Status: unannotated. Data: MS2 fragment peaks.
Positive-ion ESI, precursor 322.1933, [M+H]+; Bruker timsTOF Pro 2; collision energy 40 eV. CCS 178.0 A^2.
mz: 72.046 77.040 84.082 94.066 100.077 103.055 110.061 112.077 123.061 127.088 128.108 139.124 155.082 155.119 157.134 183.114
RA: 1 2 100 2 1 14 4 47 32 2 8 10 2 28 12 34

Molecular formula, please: C17H24FN3O2
Predicted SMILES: CCNC(=O)C1CCCN(C(=O)NC(C)c2cccc(F)c2)C1
What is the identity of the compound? N3-ethyl-N1-[1-(3-fluorophenyl)ethyl]piperidine-1,3-dicarboxamide
